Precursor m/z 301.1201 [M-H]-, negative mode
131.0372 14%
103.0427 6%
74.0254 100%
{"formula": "C16H18N2O4", "fragments": "103.0427 C7H5N-, 74.0254 C2H4NO2-", "rdbe": "9", "smiles": "C1C=CCC1C(=O)Nc1ccc(CC(=O)NCC(=O)O)cc1", "name": "2-{2-[4-(cyclopent-3-ene-1-amido)phenyl]acetamido}acetic acid", "instrument": "Bruker timsTOF Pro 2", "collision_energy": "60 eV"}
